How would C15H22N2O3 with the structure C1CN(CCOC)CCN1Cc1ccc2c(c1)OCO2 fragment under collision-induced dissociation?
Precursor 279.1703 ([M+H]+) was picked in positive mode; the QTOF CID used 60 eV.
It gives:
| m/z | rel. int. | ion |
|---|---|---|
| 77.0387 | 100 | C6H5+ |
| 79.0547 | 20 | C6H7+ |
| 105.0341 | 33 | C7H5O+ |
| 135.0450 | 97 | C8H7O2+ |
CCS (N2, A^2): 169.2
